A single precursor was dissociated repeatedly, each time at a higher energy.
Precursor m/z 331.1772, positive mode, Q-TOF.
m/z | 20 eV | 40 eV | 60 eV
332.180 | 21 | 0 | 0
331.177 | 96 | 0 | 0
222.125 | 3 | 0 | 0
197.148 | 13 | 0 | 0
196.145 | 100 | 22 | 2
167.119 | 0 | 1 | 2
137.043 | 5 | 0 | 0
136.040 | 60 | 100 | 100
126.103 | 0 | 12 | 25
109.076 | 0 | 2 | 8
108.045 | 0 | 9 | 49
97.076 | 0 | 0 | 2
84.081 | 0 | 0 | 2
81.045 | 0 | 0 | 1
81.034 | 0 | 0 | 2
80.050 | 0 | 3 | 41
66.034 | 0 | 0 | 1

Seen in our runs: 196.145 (C10H18N3O+) tops the low-energy scan, 136.040 (C7H6NO2+) tops the high-energy scan.
1. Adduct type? [M+H]+
2. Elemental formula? C17H22N4O3
3. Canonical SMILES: Cc1ccc(C(=O)N2CCCC(c3noc(C(C)C)n3)C2)c(=O)[nH]1
4. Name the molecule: 6-methyl-3-{3-[5-(propan-2-yl)-1,2,4-oxadiazol-3-yl]piperidine-1-carbonyl}-1,2-dihydropyridin-2-one
